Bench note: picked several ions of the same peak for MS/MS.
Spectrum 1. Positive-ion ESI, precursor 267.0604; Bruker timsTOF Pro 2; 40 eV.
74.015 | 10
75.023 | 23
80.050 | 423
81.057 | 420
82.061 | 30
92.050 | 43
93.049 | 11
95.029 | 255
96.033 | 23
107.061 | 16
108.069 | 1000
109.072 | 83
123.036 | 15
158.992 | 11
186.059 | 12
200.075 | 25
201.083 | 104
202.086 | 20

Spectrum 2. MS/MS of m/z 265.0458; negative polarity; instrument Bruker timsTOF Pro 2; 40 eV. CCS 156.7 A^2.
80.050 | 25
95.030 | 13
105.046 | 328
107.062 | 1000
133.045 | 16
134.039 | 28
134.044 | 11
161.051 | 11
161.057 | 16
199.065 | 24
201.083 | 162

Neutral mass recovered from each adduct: 266.0531 from 267.0604 as [M+H]+; 266.0531 from 265.0458 as [M-H]-.
Q: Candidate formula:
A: C12H11FN2O2S
Q: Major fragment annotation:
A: from the [M+H]+ precursor, 108.069 C6H8N2+, 95.029 C6H4F+, 92.050 C6H6N+, 80.050 C5H6N+
Q: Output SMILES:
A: N(c1ccc(C)nc1)S(=O)(=O)c1ccc(F)cc1
Q: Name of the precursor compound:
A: 4-fluoro-N-(6-methylpyridin-3-yl)benzene-1-sulfonamide
